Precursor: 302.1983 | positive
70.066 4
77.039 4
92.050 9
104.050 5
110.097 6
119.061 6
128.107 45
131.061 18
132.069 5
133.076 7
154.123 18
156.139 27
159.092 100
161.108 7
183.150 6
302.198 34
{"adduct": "[M+H]+", "candidate_formulas": "C13H24FN5O2 (-1.3 ppm), C16H23N5O (+2.5 ppm), C14H28N3O2P (-3.0 ppm), C15H27NO5 (+7.0 ppm), C13H27N5OS (-8.7 ppm); 10 CHNOPSFCl formulas within 10 ppm", "formula": "C16H23N5O", "fragments": "156.139 C9H18NO+, 154.123 C9H16NO+, 128.107 C7H14NO+, 110.097 C7H12N+, 92.050 C6H6N+, 77.039 C6H5+, 70.066 C4H8N+", "diagnostic_ions": "77.039 = phenyl", "smiles": "CC1CN(CCCc2nnnn2-c2ccccc2)CC(C)O1", "instrument": "Bruker timsTOF Pro 2", "collision_energy": "stepped 20/40/60 eV", "ccs": "174.3"}
